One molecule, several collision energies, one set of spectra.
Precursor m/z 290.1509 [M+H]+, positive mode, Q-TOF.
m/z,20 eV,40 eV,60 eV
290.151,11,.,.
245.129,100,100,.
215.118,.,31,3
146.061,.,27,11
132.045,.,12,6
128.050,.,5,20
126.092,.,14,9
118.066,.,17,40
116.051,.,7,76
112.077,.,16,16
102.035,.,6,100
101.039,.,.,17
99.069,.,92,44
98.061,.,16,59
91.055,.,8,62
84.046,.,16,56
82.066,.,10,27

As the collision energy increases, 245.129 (C14H17N2O2+) gives way to 102.035 (C7H4N+) as the dominant ion.
Q: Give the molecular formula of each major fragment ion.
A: 245.129 C14H17N2O2+, 215.118 C13H15N2O+, 146.061 C9H8NO+, 132.045 C8H6NO+, 128.050 C9H6N+, 126.092 C7H12NO+, 118.066 C8H8N+, 116.051 C8H6N+
Q: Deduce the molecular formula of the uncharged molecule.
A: C15H19N3O3
Q: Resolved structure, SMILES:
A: CC1OCCN(CCOc2cccc(C#N)c2)C1C(N)=O
